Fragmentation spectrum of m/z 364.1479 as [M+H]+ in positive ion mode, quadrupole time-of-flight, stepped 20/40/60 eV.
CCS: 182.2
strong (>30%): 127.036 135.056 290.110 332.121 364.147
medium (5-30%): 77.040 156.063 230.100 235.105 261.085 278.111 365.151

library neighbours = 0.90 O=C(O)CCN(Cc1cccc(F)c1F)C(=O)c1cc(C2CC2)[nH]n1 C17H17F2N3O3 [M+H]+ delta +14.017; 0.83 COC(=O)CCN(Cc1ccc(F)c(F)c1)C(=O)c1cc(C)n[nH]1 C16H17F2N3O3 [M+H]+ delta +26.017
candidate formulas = C18H19F2N3O3 (+3.2 ppm), C18H19F6N (-4.3 ppm), C11H24F3N5OS2 (+8.8 ppm); 85 CHNOPSFCl formulas within 10 ppm
formula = C18H19F2N3O3
groups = ester, amide, methoxy, benzene ring, pyrazole, aryl fluoride
smiles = COC(=O)CCN(Cc1cccc(F)c1F)C(=O)c1cc(C2CC2)[nH]n1
